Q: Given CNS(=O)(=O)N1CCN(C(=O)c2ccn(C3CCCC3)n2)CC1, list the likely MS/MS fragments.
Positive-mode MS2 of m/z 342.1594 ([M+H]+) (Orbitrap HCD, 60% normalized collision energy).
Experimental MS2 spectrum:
69.070 = 5; 87.091 = 2; 95.024 = 100; 113.034 = 13; 138.066 = 4; 163.086 = 8; 181.097 = 11
